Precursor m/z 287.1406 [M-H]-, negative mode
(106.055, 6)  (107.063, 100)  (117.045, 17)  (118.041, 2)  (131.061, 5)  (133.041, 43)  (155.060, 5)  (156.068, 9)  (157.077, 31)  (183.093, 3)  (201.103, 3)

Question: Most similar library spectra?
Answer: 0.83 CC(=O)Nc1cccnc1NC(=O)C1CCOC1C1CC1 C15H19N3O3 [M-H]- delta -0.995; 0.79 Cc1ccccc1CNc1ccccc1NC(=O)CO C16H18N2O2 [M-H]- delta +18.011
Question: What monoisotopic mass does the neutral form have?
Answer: 288.1474
Question: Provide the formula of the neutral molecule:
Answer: C16H20N2O3
Question: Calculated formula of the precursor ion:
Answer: C16H19N2O3-
Question: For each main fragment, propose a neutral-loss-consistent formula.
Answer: 133.041 C7H5N2O-; 117.045 C7H5N2-; 107.063 C6H7N2-
Question: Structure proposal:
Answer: CC1CC(=O)Nc2ccccc2N1C(=O)C1CCCOC1
Question: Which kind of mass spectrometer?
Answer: Bruker timsTOF Pro 2
Question: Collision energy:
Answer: 60 eV
Question: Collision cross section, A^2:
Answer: 171.5
